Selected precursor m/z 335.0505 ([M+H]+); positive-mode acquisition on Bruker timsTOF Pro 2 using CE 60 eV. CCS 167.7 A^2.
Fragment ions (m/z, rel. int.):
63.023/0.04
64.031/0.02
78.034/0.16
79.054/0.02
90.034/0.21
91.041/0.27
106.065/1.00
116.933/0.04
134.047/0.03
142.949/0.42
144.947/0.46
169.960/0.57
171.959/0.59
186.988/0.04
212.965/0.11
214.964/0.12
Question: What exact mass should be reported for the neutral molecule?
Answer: 334.0429
Question: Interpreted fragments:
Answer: 169.960 C6H5BrN+, 106.065 C7H8N+, 91.041 C6H5N+
Question: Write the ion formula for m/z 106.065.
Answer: C7H8N+
Question: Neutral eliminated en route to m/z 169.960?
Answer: C8H11N3O
Question: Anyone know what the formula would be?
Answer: C14H15BrN4O
Question: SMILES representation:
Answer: c1cc(Br)c(C)nc1NC(=O)NC(C)c1ccccn1
